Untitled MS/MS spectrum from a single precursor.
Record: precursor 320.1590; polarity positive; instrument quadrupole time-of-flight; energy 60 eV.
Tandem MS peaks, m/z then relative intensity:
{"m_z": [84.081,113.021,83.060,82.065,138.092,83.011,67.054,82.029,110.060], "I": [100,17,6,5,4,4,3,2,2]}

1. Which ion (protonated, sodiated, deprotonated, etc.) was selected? [M+H]+
2. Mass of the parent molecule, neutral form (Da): 319.1508
3. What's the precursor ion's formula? C14H21F3N3O2+
4. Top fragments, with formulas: 113.021 C3H4F3O+, 84.081 C5H10N+, 83.060 C4H7N2+
5. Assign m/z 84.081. C5H10N+
6. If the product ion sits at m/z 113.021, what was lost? C11H17N3O
7. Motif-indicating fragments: 84.081 = tetrahydropyridinium (piperidine type)
8. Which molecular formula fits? C14H20F3N3O2
9. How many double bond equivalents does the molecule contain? 5
10. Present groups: amide; piperidine; imidazole; trifluoromethyl
11. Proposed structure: Cc1nccn1C1CCCN(C(=O)CCOCC(F)(F)F)C1
12. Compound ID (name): 1-[3-(2-methyl-1H-imidazol-1-yl)piperidin-1-yl]-3-(2,2,2-trifluoroethoxy)propan-1-one
